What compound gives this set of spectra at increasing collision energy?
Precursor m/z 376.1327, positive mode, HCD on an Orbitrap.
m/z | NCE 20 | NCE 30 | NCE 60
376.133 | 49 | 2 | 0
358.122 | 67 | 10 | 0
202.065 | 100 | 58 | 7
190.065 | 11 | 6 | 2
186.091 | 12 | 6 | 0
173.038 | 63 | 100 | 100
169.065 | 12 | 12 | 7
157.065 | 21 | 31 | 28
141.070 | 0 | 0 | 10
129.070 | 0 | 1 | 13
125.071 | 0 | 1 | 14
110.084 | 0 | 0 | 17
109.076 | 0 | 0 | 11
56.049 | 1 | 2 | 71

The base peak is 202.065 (C7H12N3O2S+) when the collision energy is low and 173.038 (C6H9N2O2S+) when it is high.
adduct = [M+H]+
formula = C18H21N3O4S
smiles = Cc1nn(C)c(C)c1S(=O)(=O)N1CCC2(CC1)OC(=O)c1ccccc12
